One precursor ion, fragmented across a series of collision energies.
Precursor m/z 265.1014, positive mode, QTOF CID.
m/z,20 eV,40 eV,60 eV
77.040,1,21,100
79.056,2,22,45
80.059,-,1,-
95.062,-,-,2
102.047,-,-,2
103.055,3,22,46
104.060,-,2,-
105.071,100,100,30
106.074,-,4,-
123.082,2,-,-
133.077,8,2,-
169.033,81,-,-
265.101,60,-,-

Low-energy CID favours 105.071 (C8H9+), whereas high-energy CID favours 77.040 (C6H5+).
1. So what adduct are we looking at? [M+H]+
2. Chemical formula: C13H16N2O2S
3. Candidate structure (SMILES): CCc1nccn1S(=O)(=O)c1ccc(C)c(C)c1
